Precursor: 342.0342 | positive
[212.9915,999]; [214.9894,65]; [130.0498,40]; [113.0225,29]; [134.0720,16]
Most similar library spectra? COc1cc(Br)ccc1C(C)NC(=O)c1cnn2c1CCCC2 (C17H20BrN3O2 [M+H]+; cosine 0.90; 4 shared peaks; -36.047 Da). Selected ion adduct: [M+H]+. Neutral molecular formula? C14H16BrNO4. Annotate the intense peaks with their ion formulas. 212.9915 C9H10BrO+; 130.0498 C5H8NO3+. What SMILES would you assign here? O(C)c1ccc(C(C)NC(=O)C2CC2C(=O)O)cc1Br. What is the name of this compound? 2-{[1-(3-bromo-4-methoxyphenyl)ethyl]carbamoyl}cyclopropane-1-carboxylic acid. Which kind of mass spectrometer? Bruker timsTOF Pro 2. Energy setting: 20 eV. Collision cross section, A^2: 177.0.
